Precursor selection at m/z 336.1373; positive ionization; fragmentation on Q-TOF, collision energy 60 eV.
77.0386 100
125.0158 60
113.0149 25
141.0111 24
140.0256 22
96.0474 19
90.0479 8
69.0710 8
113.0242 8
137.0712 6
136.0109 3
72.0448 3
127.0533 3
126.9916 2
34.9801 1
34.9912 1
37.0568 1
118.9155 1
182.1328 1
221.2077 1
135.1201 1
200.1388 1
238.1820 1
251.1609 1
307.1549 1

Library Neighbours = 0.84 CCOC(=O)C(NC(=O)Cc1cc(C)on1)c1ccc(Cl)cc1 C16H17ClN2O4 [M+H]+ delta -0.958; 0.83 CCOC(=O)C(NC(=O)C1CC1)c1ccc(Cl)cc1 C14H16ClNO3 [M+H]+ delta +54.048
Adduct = [M+Na]+
Candidate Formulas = C19H20FNO2 (+0.9 ppm), C12H28NO4PS (+1.3 ppm), C16H21F2NO3 (-2.8 ppm), C13H22F3NO4 (-6.4 ppm); 31 CHNOPSFCl formulas within 10 ppm
Formula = C19H20FNO2
Diagnostic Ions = 77.0386 = phenyl
Smiles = O=C(NC(CO)Cc1ccc(F)cc1)C1(c2ccccc2)CC1
